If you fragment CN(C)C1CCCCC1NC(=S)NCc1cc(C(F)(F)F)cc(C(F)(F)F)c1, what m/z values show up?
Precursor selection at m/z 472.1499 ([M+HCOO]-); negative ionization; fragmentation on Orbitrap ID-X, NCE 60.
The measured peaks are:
productMz = 44.998; int = 7 / productMz = 45.975; int = 3 / productMz = 213.014; int = 4; annotation = C8H3F6- / productMz = 222.034; int = 6 / productMz = 242.041; int = 5; annotation = C9H6F6N-
productMz = 266.028; int = 100
